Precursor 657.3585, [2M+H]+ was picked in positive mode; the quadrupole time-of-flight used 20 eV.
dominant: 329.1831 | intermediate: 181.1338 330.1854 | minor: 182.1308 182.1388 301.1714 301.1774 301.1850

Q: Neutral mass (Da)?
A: 328.1760
Q: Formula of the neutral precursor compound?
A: C15H20N8O
Q: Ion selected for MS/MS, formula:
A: C30H41N16O2+
Q: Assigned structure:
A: COCCn1ccnc1C1N(c2nccn3nnnc23)CC1(C)C
Q: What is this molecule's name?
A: 2-(3,3-dimethyl-1-{[1,2,3,4]tetrazolo[1,5-a]pyrazin-8-yl}azetidin-2-yl)-1-(2-methoxyethyl)-1H-imidazole
